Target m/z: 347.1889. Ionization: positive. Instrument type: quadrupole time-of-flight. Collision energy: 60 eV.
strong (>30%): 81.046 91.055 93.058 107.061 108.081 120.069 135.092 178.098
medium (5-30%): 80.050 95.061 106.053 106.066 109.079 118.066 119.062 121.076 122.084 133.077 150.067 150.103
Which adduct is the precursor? [M+H]+
Determine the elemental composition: C18H23FN4O2
Report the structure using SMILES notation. C1CN(C(=O)NCC(OC)c2ccc(F)cc2)CCC1c1c[nH]cn1
